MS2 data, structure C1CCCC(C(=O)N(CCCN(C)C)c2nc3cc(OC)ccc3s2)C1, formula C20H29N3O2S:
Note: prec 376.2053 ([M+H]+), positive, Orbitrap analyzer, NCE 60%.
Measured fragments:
221.0744 (100) 83.0851 (56) 55.0539 (33) 193.0428 (26) 86.0960 (13)
58.0648 (7) 246.0948 (7) 206.0505 (5)
